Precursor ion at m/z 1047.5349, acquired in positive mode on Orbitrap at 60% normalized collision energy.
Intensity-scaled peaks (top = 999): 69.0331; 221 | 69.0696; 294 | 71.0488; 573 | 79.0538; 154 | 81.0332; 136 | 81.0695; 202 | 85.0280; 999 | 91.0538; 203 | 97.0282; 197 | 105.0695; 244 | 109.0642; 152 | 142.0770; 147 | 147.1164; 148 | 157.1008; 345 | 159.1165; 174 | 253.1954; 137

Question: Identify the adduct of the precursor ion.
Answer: [M+H-H2O]+
Question: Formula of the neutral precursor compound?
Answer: C51H84O23
Question: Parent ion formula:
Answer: C51H83O22+
Question: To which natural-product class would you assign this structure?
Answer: Terpenoids > Steroids > Furostane steroids
Question: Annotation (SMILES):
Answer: CC(CCC1(O)OC2CC3C4CC=C5CC(OC6OC(CO)C(O)C(OC7OC(CO)C(O)C(O)C7O)C6OC6OC(C)C(O)C(O)C6O)CCC5(C)C4CCC3(C)C2C1C)COC1OC(CO)C(O)C(O)C1O
Question: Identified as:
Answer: Protogracillin
Question: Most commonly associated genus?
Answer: Dioscorea
